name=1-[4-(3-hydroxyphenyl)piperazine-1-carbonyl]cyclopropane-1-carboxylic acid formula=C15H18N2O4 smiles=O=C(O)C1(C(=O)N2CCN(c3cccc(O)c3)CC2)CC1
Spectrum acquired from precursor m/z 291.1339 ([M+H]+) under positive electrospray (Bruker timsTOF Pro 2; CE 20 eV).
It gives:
113.0237 8
136.0759 4
152.0708 2
176.0948 10
179.1182 100
204.1021 6
205.1001 2
247.1446 21
248.0925 5
255.1129 4
273.1236 29
291.1344 76
Ion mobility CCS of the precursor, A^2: 165.1
